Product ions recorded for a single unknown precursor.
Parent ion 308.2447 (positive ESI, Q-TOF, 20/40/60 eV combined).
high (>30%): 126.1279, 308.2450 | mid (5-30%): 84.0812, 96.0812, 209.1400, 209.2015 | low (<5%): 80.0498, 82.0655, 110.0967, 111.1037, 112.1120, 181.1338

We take [M+H]+, so the intact neutral weighs 308.2447 - 1.0073 = 307.2374 Da.
6 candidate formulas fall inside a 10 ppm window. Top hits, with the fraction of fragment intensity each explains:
C16H29N5O +0.7 ppm, 99%
C13H30FN5O2 -3.0 ppm, 76%
C14H34N3O2P -4.7 ppm, 76%
C15H33NO5 +5.0 ppm, 0%
C16H34FNOS +9.5 ppm, 76%
Going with C16H29N5O here - most fragments fit it, +0.7 ppm off, RDBE 5.
Peak-by-peak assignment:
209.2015 C13H25N2+, loss of C3H5N3O
209.1400 C10H17N4O+, loss of C6H13N
126.1279 C8H16N+, loss of C8H14N4O
96.0812 C6H10N+, loss of C10H20N4O
84.0812 C5H10N+, loss of C11H20N4O; tetrahydropyridinium (piperidine type)
The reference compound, C1CN(CCN2CCCC(n3cc(CO)nn3)C2)CCC1C, has the formula C16H29N5O.
